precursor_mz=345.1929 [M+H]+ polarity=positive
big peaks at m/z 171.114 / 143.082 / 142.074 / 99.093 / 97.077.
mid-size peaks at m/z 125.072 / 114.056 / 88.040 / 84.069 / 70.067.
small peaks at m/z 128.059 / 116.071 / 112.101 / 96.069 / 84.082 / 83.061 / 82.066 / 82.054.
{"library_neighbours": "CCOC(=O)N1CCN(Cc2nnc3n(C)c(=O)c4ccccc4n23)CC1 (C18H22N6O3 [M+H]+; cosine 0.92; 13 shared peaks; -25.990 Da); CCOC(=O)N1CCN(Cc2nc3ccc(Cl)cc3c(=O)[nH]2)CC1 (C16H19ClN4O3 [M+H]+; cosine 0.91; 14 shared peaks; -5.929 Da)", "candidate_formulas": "C10H26ClFN8O2 (+1.4 ppm), C17H32Cl2F2 (+2.1 ppm), C18H24N4O3 (+2.3 ppm); 41 CHNOPSFCl formulas within 10 ppm", "formula": "C18H24N4O3", "precursor_ion": "C18H25N4O3+", "smiles": "CCOC(=O)N1CCN(Cc2nnc(Cc3ccccc3C)o2)CC1", "instrument": "Bruker timsTOF Pro 2", "collision_energy": "60 eV", "ccs": "194.9"}
